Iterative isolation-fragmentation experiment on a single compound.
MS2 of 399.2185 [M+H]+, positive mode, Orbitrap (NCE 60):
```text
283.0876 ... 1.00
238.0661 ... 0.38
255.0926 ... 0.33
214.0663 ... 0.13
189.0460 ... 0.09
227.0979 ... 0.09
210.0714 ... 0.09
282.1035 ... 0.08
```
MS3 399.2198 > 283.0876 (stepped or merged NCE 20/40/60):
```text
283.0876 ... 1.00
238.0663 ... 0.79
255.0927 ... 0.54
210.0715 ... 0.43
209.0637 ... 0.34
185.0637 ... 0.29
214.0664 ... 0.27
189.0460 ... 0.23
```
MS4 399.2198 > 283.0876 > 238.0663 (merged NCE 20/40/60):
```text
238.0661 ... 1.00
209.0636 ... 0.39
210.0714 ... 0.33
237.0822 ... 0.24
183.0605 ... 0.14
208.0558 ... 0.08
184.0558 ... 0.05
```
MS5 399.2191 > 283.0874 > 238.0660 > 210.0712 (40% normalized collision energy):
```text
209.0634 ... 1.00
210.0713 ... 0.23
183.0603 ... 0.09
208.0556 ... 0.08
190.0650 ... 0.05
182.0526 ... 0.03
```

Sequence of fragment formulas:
C22H28FN4O2+ -(C6H16N2)-> C16H12FN2O2+ -(CH3NO)-> C15H9FNO+ -(CO)-> C14H9FN+
1. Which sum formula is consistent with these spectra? C22H27FN4O2
2. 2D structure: [nH]1c(C)c(C(=O)NCCN(CC)CC)c(C)c1C=C1C(=O)Nc2ccc(F)cc21
3. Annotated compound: Sunitinib
